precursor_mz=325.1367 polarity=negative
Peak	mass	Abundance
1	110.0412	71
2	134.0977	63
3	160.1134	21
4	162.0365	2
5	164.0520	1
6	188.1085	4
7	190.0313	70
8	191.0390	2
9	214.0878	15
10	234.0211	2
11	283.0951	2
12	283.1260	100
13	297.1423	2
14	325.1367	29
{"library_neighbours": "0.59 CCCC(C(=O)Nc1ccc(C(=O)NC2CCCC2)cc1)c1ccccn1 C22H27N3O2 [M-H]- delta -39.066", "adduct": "[M-H]-", "formula": "C19H19FN2O2", "smiles": "CC(C)c1ccc(NC2CC(=O)N(c3ccc(F)cc3)C2=O)cc1", "instrument": "Orbitrap ID-X", "collision_energy": "20% (normalized)"}
